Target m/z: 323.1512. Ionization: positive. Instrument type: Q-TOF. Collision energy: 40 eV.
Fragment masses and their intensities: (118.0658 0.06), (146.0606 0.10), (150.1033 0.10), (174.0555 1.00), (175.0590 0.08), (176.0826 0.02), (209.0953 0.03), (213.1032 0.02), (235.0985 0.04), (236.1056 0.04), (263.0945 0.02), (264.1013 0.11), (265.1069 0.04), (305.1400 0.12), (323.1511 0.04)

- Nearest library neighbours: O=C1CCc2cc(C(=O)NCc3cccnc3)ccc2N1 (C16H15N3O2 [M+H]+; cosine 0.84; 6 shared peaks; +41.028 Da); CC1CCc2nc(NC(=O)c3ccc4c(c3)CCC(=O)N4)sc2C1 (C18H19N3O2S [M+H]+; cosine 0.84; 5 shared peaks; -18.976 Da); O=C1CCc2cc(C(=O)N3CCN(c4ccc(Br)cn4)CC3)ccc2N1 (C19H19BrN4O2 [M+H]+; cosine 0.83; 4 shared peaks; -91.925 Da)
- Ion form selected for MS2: [M+H]+
- Mass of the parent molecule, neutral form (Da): 322.1430
- Formula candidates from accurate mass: C15H19FN4O3 (-0.6 ppm), C17H23ClN2O2 (-2.7 ppm), C18H18N4O2 (+2.9 ppm), C9H21F3N4O5 (-7.7 ppm), C13H16F2N8 (-8.3 ppm); 38 CHNOPSFCl formulas within 10 ppm
- Which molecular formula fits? C18H18N4O2
- Which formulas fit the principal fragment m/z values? 305.1400 C18H17N4O+, 174.0555 C10H8NO2+, 150.1033 C8H12N3+, 146.0606 C9H8NO+, 118.0658 C8H8N+
- Give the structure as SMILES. O=C1CCc2cc(C(=O)Nc3cnccc3NC3CC3)ccc2N1
- What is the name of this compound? N-[4-(cyclopropylamino)pyridin-3-yl]-2-oxo-1,2,3,4-tetrahydroquinoline-6-carboxamide
